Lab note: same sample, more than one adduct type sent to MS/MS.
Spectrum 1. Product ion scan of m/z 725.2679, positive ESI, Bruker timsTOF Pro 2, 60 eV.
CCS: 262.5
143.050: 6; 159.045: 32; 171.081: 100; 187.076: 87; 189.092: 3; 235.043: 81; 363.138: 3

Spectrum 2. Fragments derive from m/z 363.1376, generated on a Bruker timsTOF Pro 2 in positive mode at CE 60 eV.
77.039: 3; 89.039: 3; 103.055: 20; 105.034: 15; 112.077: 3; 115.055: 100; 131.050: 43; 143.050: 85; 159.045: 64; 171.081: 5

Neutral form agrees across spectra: 362.1303 from 725.2679 as [2M+H]+, 362.1303 from 363.1376 as [M+H]+.
Best-fit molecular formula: C18H22N2O4S. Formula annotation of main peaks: from the [2M+H]+ precursor, 235.043 C12H11O3S+; 171.081 C12H11O+; 143.050 C10H7O+. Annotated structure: CCOc1ccc(S(=O)(=O)NC2CCN(C)C(=O)C2)c2ccccc12. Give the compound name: 4-ethoxy-N-(1-methyl-2-oxopiperidin-4-yl)naphthalene-1-sulfonamide.
